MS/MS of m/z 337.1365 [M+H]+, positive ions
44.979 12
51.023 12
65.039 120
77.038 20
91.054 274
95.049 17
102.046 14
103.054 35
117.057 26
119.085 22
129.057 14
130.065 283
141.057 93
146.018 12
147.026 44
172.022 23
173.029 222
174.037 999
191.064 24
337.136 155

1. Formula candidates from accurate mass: C20H20N2OS (-1.2 ppm), C22H21ClO (+3.4 ppm), C16H23ClF2O3 (-3.4 ppm), C14H22ClF5O (+3.8 ppm), C21H21O2P (+3.9 ppm); 30 CHNOPSFCl formulas within 5 ppm
2. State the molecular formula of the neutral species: C20H20N2OS
3. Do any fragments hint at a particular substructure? 91.054 = benzyl/tropylium; 77.038 = phenyl
4. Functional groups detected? amide, benzene ring, pyridine, thiophene
5. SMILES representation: CCC(C(=O)NCc1cccnc1-c1ccsc1)c1ccccc1
6. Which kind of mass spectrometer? Orbitrap ID-X, MSn scans merged into one pseudo-MS2
7. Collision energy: NCE 20/40/45/60 merged
